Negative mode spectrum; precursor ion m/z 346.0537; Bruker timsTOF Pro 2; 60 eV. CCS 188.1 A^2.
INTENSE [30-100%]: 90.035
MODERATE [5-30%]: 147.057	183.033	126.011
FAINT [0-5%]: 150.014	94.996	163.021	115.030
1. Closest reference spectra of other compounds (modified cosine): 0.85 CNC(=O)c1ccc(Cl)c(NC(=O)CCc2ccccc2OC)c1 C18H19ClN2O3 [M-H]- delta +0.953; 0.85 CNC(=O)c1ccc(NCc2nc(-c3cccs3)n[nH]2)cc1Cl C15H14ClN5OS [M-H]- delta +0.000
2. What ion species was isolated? [M-H]-
3. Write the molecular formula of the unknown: C15H14ClN5OS
4. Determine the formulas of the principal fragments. 183.033 C8H8ClN2O-; 150.014 C6H4N3S-; 147.057 C8H7N2O-; 126.011 C6H5ClN-; 90.035 C6H4N-
5. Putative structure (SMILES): CNC(=O)c1ccc(Cl)c(NCc2nc(-c3cccs3)n[nH]2)c1
6. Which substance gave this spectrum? 4-chloro-N-methyl-3-({[3-(thiophen-2-yl)-1H-1,2,4-triazol-5-yl]methyl}amino)benzamide
